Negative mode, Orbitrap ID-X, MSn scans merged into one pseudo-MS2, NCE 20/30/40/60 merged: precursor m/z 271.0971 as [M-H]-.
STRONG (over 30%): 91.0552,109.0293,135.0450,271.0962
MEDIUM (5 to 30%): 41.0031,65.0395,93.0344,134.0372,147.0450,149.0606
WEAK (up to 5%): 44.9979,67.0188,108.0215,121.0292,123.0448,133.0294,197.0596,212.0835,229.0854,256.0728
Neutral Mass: 272.1049
Precursor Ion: C16H15O4-
Fragments: 149.0606 C9H9O2-, 147.0450 C9H7O2-, 135.0450 C8H7O2-, 134.0372 C8H6O2-, 109.0293 C6H5O2-, 91.0552 C7H7-, 65.0395 C5H5-, 41.0031 C2HO-
Formula: C16H16O4
Rdbe: 9
Class: Isoflavonoids / O-methylated isoflavonoids
Np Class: Shikimates and Phenylpropanoids > Isoflavonoids > Isoflavanones
Groups: phenol, methoxy, benzene ring
Name: (-)-Vestitol
Smiles: COc1ccc(C2COc3cc(O)ccc3C2)c(O)c1
